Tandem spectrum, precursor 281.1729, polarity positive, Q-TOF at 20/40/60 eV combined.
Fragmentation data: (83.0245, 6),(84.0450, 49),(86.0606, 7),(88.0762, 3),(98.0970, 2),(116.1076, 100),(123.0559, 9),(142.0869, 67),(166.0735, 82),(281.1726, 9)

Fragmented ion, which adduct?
[M+H]+
Candidate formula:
C12H20N6O2
Predicted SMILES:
CC1COCCCN1C(=O)NCc1nnnn1C1CC1
